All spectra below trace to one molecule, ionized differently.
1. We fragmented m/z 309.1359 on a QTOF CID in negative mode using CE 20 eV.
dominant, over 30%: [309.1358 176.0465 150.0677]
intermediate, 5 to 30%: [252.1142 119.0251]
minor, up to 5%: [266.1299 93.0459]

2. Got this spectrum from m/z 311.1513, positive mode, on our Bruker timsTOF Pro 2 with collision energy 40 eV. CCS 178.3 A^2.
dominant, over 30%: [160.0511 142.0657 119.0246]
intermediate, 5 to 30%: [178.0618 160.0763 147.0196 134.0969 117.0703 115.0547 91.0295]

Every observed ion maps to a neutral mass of 310.1432 from 309.1359 as [M-H]-; 310.1440 from 311.1513 as [M+H]+.
FORMULA	C17H18N4O2
FRAGMENTS	from the [M-H]- precursor, 252.1142 C15H14N3O-, 176.0465 C8H6N3O2-, 150.0677 C7H8N3O-, 119.0251 C6H3N2O-
SMILES	N1(C(=O)Nc2cccc(C(=O)NC)n2)CCc2ccccc2C1
